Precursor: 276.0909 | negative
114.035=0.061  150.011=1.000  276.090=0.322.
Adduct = [M-H]-
Formula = C14H16ClN3O
Fragments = 150.011 C8H5ClN-; 114.035 C8H4N-
Smiles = O=C(NCC1CCNC1)c1cc2cc(Cl)ccc2[nH]1
Name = 5-Chloro-N-(pyrrolidin-3-ylmethyl)-1H-indole-2-carboxamide
Instrument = Orbitrap ID-X, MSn scans merged into one pseudo-MS2
Collision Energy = merged NCE 20/40/45/60
